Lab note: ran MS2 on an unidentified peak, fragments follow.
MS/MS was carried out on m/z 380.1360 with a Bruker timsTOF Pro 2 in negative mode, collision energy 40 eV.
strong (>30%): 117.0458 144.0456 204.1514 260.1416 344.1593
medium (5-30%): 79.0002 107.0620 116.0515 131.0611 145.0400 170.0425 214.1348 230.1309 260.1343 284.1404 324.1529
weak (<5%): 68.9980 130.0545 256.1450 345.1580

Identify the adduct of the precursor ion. [M+Cl]-
Composition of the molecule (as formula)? C16H22F3N3O2
Structure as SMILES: CN1CCC(Nc2ccccc2NC(=O)COCC(F)(F)F)CC1
